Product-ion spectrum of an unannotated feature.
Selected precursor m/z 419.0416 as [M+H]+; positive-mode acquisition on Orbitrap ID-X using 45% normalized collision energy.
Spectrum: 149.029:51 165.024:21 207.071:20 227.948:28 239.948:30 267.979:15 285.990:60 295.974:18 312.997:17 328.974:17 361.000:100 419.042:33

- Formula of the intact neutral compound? C19H19BrN2O2S
- Annotated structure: C(CO)Cn1c(-c2ccc(Br)cc2)csc1=Nc1ccccc1OC
